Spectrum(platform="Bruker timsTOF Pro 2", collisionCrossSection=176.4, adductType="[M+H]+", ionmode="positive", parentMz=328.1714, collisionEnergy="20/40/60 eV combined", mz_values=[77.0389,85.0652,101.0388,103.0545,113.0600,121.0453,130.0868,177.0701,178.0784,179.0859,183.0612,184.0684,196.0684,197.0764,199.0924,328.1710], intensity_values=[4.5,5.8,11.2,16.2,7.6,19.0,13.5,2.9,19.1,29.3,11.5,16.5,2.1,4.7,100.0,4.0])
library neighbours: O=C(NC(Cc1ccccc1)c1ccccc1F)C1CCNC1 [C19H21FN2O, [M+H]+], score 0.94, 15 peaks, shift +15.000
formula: C20H22FNO2
diagnostic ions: 77.0389 = phenyl
smiles: O=C(NC(Cc1ccc(F)cc1)c1ccccc1)C1CCOCC1
